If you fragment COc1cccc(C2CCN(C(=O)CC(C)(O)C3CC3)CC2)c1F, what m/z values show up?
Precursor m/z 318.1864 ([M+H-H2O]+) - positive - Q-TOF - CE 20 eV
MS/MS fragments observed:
Ion m/z = 318.187 236.109 208.114 193.103 139.056
rel. int. = 0.589 1.000 0.117 0.427 0.069
ion = [C19H25FNO2+] [C13H15FNO2+] [C12H15FNO+] [C12H14FO+] [C8H8FO+]
Ion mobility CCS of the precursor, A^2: 184.0
